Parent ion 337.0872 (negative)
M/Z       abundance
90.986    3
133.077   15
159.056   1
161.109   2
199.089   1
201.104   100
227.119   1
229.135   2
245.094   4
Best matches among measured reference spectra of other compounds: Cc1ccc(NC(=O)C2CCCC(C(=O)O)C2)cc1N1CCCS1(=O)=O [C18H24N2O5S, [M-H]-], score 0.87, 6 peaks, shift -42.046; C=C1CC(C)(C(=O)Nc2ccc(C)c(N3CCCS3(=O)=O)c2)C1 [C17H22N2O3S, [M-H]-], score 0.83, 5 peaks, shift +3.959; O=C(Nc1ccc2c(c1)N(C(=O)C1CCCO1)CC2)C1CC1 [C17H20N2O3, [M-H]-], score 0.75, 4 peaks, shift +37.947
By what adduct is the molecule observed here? [M-H]-
Which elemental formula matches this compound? C15H18N2O5S
Write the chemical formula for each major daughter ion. 245.094 C13H13N2O3-, 201.104 C12H13N2O-, 133.077 C8H9N2-
Functional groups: carboxylic acid; amide; aniline nitrogen; sulfonamide; benzene ring
Can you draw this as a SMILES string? Cc1ccc(NC(=O)C2CC2C(=O)O)cc1N1CCCS1(=O)=O
MS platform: Bruker timsTOF Pro 2
CE: 40 eV
Collision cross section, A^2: 171.8
